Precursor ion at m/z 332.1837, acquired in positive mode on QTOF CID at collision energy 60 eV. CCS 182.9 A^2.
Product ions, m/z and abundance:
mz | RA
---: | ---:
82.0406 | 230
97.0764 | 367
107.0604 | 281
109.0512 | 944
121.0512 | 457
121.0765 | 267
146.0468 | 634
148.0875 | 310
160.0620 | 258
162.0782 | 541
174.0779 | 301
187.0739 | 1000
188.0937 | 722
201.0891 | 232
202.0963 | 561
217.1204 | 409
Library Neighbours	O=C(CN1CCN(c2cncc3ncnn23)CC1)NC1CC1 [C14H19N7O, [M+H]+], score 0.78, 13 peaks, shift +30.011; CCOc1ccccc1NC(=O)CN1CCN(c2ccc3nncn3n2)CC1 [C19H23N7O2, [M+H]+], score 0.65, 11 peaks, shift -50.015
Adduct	[M+H]+
Candidate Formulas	C15H21N7O2 (+2.3 ppm), C15H29N3OS2 (+3.7 ppm), C12H25N7O2S (-7.9 ppm); 33 CHNOPSFCl formulas within 10 ppm
Formula	C15H21N7O2
Smiles	O=C(CN1CCN(c2cncc3ncnn23)CC1)N1CCOCC1
